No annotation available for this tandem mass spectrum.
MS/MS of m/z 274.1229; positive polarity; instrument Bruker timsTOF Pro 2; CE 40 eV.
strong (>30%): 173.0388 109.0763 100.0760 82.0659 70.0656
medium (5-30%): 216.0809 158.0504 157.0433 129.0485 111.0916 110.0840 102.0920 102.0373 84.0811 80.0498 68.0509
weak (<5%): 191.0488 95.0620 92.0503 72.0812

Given [M+H]+, one obtains M = 274.1229 - 1.0073 = 273.1156 Da.
Within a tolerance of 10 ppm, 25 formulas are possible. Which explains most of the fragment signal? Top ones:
C19H15NO +0.9 ppm, 56%
C9H13F2N7O +2.4 ppm, 77%
C11H19N3O3S +3.3 ppm, 84%
C12H12FN7 +6.6 ppm, 64%
C9H13F2N7O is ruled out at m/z 129.0485, a fragment that C11H19N3O3S explains as C5H9N2S+.
The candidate C11H19N3O3S wins on explained fragment intensity; error +3.3 ppm, RDBE 4.
Key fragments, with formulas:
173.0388 C6H9N2O2S+, loss of C5H11NO
129.0485 C5H9N2S+, loss of C6H11NO3
110.0840 C6H10N2+, loss of C5H10NO3S
109.0763 C6H9N2+, loss of C5H11NO3S
102.0920 C5H12NO+, loss of C6H8N2O2S
100.0760 C5H10NO+, loss of C6H10N2O2S
84.0811 C5H10N+, loss of C6H10N2O3S
82.0659 C5H8N+, loss of C6H12N2O3S
70.0656 C4H8N+, loss of C7H12N2O3S
Q: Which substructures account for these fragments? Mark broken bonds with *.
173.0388 *S(=O)(=O)c1c[nH]c(C(C)C)n1
110.0840 *c1c[nH]c(C(C)C)n1
109.0763 *c1c[nH]c(C(C)C)n1
102.0920 *N(CCO)C1CC1
Result: N-cyclopropyl-N-(2-hydroxyethyl)-2-(propan-2-yl)-1H-imidazole-4-sulfonamide | C11H19N3O3S | CC(C)c1nc(S(=O)(=O)N(CCO)C2CC2)c[nH]1
